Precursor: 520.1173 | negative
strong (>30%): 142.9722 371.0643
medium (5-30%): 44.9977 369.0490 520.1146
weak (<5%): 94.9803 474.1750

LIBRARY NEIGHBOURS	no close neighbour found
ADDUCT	[M+HCOO]-
FORMULA	C20H30ClN3O2S3
FRAGMENTS	369.0490 C16H18ClN2O2S2-; 142.9722 C6H4ClS-
GROUPS	amide, tertiary amine, thioether, benzene ring, piperidine, aryl chloride
NAME	6H05
SMILES	C(CNC(=O)C1CCN(C(=O)CSc2ccc(Cl)cc2)CC1)SSCCN(C)C
INSTRUMENT	Orbitrap ID-X
COLLISION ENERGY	NCE 15%
